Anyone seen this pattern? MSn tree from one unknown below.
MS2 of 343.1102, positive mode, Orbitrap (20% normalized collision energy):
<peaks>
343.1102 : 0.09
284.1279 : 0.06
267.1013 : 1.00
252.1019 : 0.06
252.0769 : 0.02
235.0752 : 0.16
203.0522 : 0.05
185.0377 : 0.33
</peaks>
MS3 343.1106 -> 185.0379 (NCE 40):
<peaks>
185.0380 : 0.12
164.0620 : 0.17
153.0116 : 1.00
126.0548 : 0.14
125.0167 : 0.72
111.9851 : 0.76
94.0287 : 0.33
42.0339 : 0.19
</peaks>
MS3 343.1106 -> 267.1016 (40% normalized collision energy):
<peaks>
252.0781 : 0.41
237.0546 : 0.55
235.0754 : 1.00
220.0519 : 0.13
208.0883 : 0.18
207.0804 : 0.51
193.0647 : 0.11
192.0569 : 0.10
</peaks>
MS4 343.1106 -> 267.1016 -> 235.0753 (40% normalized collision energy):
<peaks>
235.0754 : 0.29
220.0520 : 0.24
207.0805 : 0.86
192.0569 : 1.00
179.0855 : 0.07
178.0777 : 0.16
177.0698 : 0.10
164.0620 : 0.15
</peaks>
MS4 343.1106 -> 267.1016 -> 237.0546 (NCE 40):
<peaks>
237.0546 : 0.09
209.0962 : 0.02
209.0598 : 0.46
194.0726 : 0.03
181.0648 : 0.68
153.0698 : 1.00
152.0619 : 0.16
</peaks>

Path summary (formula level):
C18H19N2O3S+ -(C11H10O)-> C7H9N2O2S+
C18H19N2O3S+ -(CH4N2S)-> C17H15O3+ -(CH4O)-> C16H11O2+
C18H19N2O3S+ -(CH4N2S)-> C17H15O3+ -(C2H6)-> C15H9O3+
What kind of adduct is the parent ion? [M+H]+. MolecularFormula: C18H18N2O3S. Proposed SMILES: C1(C(=O)OC)=C(C)NC(=S)NC1c1ccc(OC)c2ccccc12.
